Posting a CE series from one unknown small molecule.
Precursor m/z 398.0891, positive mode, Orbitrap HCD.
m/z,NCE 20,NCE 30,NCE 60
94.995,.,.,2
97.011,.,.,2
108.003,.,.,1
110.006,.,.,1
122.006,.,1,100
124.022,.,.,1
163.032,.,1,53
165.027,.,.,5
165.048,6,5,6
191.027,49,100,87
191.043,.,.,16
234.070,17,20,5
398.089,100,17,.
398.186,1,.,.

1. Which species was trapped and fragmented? [M+H]+
2. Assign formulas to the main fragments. 234.070 C11H12N3OS+; 191.043 C7H6F3N2O+; 191.027 C9H7N2OS+; 163.032 C8H7N2S+
3. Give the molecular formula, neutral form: C16H14F3N5O2S
4. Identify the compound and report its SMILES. Cn1nc(-c2cccs2)cc1C(=O)NCCn1nc(C(F)(F)F)ccc1=O
